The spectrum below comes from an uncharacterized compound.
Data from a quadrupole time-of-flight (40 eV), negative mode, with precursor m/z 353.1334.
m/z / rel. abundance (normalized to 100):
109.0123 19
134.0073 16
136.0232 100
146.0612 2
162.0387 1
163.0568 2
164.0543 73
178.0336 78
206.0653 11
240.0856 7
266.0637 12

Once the [M-H]- adduct is accounted for, M = 353.1334 + 1.0073 = 354.1407 Da.
Neutral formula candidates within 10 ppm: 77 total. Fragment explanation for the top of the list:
C20H22N2O2S +1.3 ppm, 96%
C17H23FN2O3S -1.9 ppm, 96%
C15H23ClN6S +3.8 ppm, 96%
C15H22F4N2OS +5.0 ppm, 98%
Both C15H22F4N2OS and C20H22N2O2S rationalize the MS/MS pattern to the same extent, and the correct formula is C20H22N2O2S (+1.3 ppm, RDBE 11).
So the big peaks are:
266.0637 C16H12NOS-, loss of C4H9NO
240.0856 C15H14NS-, loss of C5H7NO2
206.0653 C11H12NOS-, loss of C9H9NO
178.0336 C9H8NOS-, loss of C11H13NO
164.0543 C9H10NS-, loss of C11H11NO2
136.0232 C7H6NS-, loss of C13H15NO2
134.0073 C7H4NS-, loss of C13H17NO2
109.0123 C6H5S-, loss of C14H16N2O2
The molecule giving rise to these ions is CC(=O)NC(CC(=O)NC1CCSc2ccccc21)c1ccccc1 (C20H22N2O2S).
